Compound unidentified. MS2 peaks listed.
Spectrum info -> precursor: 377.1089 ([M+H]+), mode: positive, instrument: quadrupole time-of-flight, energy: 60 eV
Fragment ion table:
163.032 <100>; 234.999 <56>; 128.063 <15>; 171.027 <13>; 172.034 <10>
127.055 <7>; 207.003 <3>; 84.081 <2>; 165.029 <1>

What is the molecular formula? C19H21ClN2O2S
Proposed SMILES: CC(=O)NC1CCCN(C(=O)c2cc(C)c(-c3cccc(Cl)c3)s2)C1
Name: N-{1-[5-(3-chlorophenyl)-4-methylthiophene-2-carbonyl]piperidin-3-yl}acetamide
